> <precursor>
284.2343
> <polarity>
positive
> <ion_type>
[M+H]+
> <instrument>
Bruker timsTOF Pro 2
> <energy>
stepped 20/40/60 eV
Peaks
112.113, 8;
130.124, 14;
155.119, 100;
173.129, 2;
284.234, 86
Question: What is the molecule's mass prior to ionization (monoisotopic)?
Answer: 283.2260
Question: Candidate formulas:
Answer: C15H29N3O2 (+3.7 ppm), C10H27F2N7 (-9.1 ppm), C8H26FN9O (+9.1 ppm)
Question: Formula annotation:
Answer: C15H29N3O2
Question: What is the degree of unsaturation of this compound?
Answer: 3
Question: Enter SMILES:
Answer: CCC1(C)CN(C(=O)NC2CCC(N(C)C)C2)CCO1
